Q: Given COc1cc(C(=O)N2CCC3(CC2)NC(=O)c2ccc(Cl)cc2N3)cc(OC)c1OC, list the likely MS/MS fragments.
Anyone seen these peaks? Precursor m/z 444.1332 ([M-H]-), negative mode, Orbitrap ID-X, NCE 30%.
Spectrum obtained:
41.9981 [3] "CNO-"
205.0166 [7] "C10H6ClN2O-"
210.0764 [46] "C10H12NO4-"
221.0480 [33] "C11H10ClN2O-"
233.0479 [100] "C12H10ClN2O-"
